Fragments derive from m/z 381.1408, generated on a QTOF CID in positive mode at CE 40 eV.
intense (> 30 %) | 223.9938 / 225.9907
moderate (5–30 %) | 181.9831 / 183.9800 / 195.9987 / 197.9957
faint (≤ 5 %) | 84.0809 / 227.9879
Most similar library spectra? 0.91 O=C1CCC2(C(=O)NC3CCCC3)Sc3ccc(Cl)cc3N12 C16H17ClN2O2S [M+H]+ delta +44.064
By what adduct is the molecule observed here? [M+H]+
Write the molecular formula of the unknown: C19H25ClN2O2S
Fingerprint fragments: 84.0809 = tetrahydropyridinium (piperidine type)
SMILES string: CC(C)COC1CCN(C(=O)CCc2nc3cc(Cl)ccc3s2)CC1
